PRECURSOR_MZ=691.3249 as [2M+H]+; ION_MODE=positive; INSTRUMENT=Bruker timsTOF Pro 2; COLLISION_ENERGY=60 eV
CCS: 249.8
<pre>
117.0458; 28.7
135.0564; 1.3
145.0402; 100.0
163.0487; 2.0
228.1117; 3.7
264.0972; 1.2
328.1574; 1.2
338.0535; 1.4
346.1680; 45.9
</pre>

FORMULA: C20H19N5O
SMILES: O=C(c1ccc2cc[nH]c2n1)N1CCC(c2c[nH]c3ncccc23)CC1
